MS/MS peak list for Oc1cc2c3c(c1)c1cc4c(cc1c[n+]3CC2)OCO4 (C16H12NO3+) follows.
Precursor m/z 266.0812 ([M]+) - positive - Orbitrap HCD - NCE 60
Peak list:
mz:
266.0812; 208.0758; 236.0708; 210.0915; 238.0865; 240.0657; 209.0838; 180.0809; 237.0784
INTENSITY:
999; 359; 105; 76; 53; 41; 40; 32; 24
annotation:
C16H12NO3+; C14H10NO+; C15H10NO2+; C14H12NO+; C15H12NO2+; C14H10NO3+; C14H11NO+; C13H10N+; C15H11NO2+
